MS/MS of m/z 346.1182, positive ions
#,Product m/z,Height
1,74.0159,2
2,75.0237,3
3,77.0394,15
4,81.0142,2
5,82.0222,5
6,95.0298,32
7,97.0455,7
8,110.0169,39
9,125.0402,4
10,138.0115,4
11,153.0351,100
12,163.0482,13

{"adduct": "[M+H]+", "neutral_mass": "345.1100", "formula": "C15H15F4N3O2", "fragments": "163.0482 C6H6F3N2+, 153.0351 C8H6FO2+, 125.0402 C7H6FO+", "smiles": "n1ccn(CC(F)(F)F)c1CN(C)C(=O)c1ccc(OC)cc1F", "instrument": "Bruker timsTOF Pro 2", "collision_energy": "60 eV", "ccs": "173.7"}
